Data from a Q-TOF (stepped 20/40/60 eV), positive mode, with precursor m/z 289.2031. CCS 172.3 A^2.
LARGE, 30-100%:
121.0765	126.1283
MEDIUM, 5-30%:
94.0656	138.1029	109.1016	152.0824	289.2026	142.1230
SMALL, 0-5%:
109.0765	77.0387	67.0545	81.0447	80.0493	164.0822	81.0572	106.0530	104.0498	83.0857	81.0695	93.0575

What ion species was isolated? [M+H]+
Suggest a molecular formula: C16H24N4O
Putative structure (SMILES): O=C(NC1CCCc2cn[nH]c21)NC1CC12CCCCC2
